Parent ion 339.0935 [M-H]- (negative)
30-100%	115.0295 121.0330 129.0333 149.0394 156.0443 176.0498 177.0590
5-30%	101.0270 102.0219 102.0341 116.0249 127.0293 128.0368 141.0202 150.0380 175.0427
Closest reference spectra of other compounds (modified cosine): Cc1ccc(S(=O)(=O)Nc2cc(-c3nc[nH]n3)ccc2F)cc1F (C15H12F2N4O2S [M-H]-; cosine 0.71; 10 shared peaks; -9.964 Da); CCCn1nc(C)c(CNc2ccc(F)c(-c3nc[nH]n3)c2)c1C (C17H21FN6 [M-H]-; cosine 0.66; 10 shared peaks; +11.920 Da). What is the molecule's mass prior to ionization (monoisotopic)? 340.1005. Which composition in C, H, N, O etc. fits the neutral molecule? C14H17FN4O3S. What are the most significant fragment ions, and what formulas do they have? 175.0427 C8H4FN4-, 121.0330 C4H9O2S-. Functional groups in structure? aniline nitrogen; sulfonamide; benzene ring; aryl fluoride. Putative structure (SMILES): O=S(=O)(CC1CCCCO1)Nc1ccc(F)c(-c2nc[nH]n2)c1. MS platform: Bruker timsTOF Pro 2. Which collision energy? 60 eV. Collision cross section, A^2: 178.1.
